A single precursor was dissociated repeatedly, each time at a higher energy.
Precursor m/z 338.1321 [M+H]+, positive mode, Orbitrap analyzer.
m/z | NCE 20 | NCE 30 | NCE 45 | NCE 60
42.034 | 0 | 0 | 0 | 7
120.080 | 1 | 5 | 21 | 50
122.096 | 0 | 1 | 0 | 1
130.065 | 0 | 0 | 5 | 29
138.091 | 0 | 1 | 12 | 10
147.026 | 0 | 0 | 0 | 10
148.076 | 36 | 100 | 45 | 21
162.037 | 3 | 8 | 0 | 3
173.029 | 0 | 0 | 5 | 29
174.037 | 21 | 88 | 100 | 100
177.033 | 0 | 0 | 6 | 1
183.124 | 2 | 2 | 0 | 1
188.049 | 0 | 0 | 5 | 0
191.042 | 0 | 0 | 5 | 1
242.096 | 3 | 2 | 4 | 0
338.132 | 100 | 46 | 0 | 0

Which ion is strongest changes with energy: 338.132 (C19H20N3OS+) at the low end, 174.037 (C10H8NS+) at the high end.
fragments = 174.037 C10H8NS+; 173.029 C10H7NS+; 148.076 C9H10NO+; 130.065 C9H8N+; 120.080 C8H10N+
formula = C19H19N3OS
smiles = C(NC(=O)c1cccc(N(C)C)c1)c1cccnc1-c1cccs1
